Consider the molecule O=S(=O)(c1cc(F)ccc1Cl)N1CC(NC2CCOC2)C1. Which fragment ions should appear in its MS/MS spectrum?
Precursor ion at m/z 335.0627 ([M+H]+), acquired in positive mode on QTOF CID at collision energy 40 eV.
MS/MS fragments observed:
> 30 %: m/z 128.991 192.953 [C6H3ClFO2S+] 156.997
5–30 %: m/z 84.045 [C4H6NO+] 114.080 [C5H10N2O+] 85.053 [C4H7NO+] 176.958 [C6H3ClFOS+] 126.092 [C7H12NO+] 98.061 [C5H8NO+] 144.986
≤ 5 %: m/z 148.963 [C5H3ClFS+] 307.032 [C11H13ClFN2O3S+]
